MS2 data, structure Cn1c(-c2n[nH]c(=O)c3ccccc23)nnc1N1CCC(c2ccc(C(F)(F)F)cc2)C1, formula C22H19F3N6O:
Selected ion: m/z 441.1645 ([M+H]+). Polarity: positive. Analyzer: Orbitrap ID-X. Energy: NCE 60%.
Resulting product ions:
+++ (> 30 %) | 255.0987 [C12H11N6O+]
++ (5–30 %) | 130.0284 [C8H4NO+], 179.0666 [C11H9F2+], 167.0664 [C10H9F2+], 172.0504, 159.0412, 201.0769, 199.0728 [C11H10F3+], 171.0423, 132.0440, 186.0660, 69.0444, 153.0506 [C9H7F2+], 164.0429, 214.0837 [C11H11F3N+]
